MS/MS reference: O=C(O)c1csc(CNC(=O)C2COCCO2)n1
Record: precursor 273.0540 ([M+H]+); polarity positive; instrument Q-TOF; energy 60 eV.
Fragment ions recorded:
 ProductMz   I(rel) %        ion
   73.0284          3    C3H5O2+
   83.9905         12    C3H2NS+
   87.0447         52    C4H7O2+
   98.0066         15    C4H4NS+
  111.9857        100   C4H2NOS+
  126.0012         22   C5H4NOS+
  141.0121          6  C5H5N2OS+
  141.9972          7  C5H4NO2S+
CCS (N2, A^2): 159.3
